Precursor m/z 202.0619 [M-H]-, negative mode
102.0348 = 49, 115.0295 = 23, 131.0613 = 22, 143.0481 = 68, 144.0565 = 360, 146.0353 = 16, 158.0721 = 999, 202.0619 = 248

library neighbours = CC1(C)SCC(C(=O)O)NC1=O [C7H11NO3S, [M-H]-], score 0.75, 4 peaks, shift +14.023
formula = C10H9N3O2
fragments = 158.0721 C9H8N3-, 144.0565 C8H6N3-, 143.0481 C8H5N3-
smiles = c1(-c2ccc(C(=O)O)cc2)ncnn1C
name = 4-(1-methyl-1H-1,2,4-triazol-5-yl)benzoic acid
instrument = Orbitrap ID-X
collision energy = NCE 20/30/60 merged
